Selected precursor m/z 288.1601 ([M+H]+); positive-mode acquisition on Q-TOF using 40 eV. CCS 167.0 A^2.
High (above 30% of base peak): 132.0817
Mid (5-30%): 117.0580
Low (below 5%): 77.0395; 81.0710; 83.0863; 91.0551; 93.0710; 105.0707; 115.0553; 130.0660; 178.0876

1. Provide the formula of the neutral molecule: C17H21NO3
2. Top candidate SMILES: O=C(O)C1CCN(C(=O)CCC2CCC2)c2ccccc21
3. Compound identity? 1-(3-cyclobutylpropanoyl)-1,2,3,4-tetrahydroquinoline-4-carboxylic acid
